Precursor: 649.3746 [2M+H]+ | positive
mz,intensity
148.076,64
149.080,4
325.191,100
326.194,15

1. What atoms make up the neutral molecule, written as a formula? C20H24N2O2
2. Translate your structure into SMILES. CN(C)c1ccc(C(=O)N2CCC(Oc3ccccc3)CC2)cc1
3. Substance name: N,N-dimethyl-4-(4-phenoxypiperidine-1-carbonyl)aniline
4. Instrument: Bruker timsTOF Pro 2
5. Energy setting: 20/40/60 eV combined
6. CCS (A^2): 272.4
